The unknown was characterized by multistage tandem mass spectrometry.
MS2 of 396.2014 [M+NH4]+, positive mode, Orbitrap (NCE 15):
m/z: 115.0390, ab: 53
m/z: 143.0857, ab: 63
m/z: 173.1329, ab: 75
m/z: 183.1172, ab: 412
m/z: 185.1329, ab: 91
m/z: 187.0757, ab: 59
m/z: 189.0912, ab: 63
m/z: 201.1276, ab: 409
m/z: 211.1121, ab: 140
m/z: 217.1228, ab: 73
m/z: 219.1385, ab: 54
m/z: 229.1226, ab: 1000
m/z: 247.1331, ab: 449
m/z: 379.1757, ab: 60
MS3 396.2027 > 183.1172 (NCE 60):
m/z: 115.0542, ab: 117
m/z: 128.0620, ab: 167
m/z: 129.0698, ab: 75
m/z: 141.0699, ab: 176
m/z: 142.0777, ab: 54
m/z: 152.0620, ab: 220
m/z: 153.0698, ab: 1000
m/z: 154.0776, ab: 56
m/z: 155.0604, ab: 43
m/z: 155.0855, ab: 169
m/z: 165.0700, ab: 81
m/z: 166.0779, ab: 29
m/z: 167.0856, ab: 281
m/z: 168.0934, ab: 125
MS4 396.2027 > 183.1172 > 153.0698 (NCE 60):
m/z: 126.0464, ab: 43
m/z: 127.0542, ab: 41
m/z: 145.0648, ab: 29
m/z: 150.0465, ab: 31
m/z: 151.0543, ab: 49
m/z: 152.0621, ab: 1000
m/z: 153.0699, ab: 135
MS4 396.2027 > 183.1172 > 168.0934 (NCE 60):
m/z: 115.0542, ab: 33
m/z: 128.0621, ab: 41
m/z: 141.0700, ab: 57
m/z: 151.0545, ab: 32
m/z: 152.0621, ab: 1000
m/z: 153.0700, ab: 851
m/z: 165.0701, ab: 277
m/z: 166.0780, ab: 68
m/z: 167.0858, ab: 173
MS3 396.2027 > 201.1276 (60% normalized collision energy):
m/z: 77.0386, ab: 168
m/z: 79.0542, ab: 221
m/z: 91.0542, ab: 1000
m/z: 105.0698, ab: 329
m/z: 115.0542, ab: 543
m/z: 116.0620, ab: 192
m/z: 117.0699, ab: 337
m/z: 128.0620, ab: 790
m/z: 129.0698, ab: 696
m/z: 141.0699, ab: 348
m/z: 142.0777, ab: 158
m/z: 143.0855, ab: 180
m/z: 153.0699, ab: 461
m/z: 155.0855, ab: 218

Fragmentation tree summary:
C20H30NO7+ -(C6H15NO7)-> C14H15+ -(C2H6)-> C12H9+
C20H30NO7+ -(C6H15NO7)-> C14H15+ -(CH3)-> C13H12+
C20H30NO7+ -(C6H13NO6)-> C14H17O+
Empirical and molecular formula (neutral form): C20H26O7
SMILES: C=C(C(=O)OC1CC(C)=CCCC(CO)=CC2OC(=O)C(=C)C21)C(O)CO
Which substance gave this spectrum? cnicin
Known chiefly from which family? Asteraceae
